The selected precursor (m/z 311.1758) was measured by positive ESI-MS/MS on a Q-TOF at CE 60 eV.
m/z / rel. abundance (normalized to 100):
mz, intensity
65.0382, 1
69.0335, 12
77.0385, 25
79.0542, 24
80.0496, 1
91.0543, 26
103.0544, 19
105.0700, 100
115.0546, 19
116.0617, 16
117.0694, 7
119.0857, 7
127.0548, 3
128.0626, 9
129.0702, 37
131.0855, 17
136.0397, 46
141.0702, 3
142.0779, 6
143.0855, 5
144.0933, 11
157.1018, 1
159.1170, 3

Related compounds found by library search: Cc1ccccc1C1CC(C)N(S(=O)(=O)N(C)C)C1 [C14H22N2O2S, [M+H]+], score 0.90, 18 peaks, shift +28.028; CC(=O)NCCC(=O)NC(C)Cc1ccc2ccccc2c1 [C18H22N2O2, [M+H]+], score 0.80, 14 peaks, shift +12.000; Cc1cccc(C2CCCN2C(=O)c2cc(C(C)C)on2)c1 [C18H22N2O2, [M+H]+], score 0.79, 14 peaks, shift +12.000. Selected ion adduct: [M+H]+. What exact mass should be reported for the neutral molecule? 310.1681. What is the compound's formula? C19H22N2O2. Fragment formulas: 136.0397 C7H6NO2+, 129.0702 C10H9+, 115.0546 C9H7+, 105.0700 C8H9+, 103.0544 C8H7+, 91.0543 C7H7+, 79.0542 C6H7+, 77.0385 C6H5+. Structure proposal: Cc1ccc(C2CCCCN2C(=O)c2cc(C3CC3)on2)cc1.
